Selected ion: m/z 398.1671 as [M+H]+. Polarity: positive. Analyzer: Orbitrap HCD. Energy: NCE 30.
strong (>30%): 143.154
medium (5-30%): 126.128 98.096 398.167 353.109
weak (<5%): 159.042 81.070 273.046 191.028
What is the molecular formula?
C17H21F6N3O
Functional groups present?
tertiary amine; urea; benzene ring; trifluoromethyl
Give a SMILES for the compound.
CN(C)C1CCCCC1NC(=O)Nc1cc(C(F)(F)F)cc(C(F)(F)F)c1
